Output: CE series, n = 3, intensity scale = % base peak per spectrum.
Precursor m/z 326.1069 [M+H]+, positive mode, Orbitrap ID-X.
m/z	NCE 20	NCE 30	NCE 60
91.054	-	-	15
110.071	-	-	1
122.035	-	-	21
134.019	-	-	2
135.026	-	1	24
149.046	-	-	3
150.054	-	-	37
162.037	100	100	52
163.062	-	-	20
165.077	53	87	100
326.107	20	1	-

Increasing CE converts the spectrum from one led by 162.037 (C9H8NS+) to one led by 165.077 (C7H9N4O+).
Fragments	165.077 C7H9N4O+, 163.062 C7H7N4O+, 162.037 C9H8NS+, 150.054 C6H6N4O+, 122.035 C5H4N3O+
Formula	C16H15N5OS
Smiles	CN(C)c1ncc(NC(=O)c2nc(-c3ccccc3)cs2)cn1
